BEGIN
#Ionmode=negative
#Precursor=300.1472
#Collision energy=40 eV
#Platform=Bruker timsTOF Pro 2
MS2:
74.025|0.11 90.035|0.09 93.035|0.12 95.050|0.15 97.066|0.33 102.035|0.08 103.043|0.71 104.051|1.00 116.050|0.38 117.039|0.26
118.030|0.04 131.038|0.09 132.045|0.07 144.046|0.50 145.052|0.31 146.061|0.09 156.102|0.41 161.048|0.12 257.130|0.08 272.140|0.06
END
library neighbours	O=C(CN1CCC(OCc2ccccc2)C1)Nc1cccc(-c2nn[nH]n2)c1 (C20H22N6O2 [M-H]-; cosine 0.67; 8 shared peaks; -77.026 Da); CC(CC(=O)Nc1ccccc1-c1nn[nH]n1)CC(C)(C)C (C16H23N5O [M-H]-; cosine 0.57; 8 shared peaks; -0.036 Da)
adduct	[M-H]-
neutral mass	301.1539
candidate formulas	C9H25Cl2N7 (-1.2 ppm), C15H19N5O2 (+2.0 ppm), C14H24ClN3O2 (-4.1 ppm); 22 CHNOPSFCl formulas within 10 ppm
formula	C15H19N5O2
fragments	156.102 C8H14NO2-; 145.052 C7H5N4-; 144.046 C9H6NO-; 116.050 C8H6N-; 104.051 C7H6N-; 103.043 C7H5N-; 97.066 C6H9O-; 95.050 C6H7O-
smiles	O=C(COC1CCCCC1)Nc1cccc(-c2nnn[nH]2)c1
